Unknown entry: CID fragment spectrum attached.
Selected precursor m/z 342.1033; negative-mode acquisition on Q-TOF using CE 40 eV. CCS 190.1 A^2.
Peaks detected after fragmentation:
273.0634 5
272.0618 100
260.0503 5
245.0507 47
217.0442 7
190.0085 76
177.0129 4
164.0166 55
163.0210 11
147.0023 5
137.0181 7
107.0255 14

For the [M-H]- case the neutral comes to 342.1033 + 1.0073 = 343.1106 Da.
Elemental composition C16H17N5O2S (+0.8 ppm, RDBE 11), picked from 70 formulas within 10 ppm.
Fragment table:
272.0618 C12H10N5OS-, loss of C4H6O
260.0503 C12H10N3O2S-, loss of C4H6N2
217.0442 C11H9N2OS-, loss of C5H7N3O
190.0085 C8H4N3OS-, loss of C8H12N2O
177.0129 C8H5N2OS-, loss of C8H11N3O
147.0023 C7H3N2S-, loss of C9H13N3O2
107.0255 C5H3N2O-, loss of C11H13N3OS
Everything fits CCCC(=O)Nc1nc2ccc(NC(=O)Cn3ccnc3)cc2s1, a C16H17N5O2S molecule.
